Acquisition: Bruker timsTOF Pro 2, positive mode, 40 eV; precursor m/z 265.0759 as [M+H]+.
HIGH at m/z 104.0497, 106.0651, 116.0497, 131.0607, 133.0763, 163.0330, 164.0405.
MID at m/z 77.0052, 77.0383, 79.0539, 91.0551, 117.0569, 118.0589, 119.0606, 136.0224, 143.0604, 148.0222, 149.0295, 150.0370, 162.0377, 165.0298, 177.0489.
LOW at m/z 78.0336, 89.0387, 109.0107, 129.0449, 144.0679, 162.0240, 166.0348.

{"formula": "C11H12N4O2S", "smiles": "COC(=O)CSc1nnnn1-c1ccccc1C", "name": "methyl 2-{[1-(2-methylphenyl)-1H-1,2,3,4-tetrazol-5-yl]sulfanyl}acetate"}
